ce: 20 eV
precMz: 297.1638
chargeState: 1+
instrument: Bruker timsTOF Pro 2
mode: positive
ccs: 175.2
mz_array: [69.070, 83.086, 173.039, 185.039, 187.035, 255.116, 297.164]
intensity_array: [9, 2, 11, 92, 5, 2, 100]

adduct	[M+H]+
neutral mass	296.1558
formula	C15H24N2O2S
smiles	CC(C)C1CN(c2ccc(S(C)(=O)=O)cn2)C1C(C)C
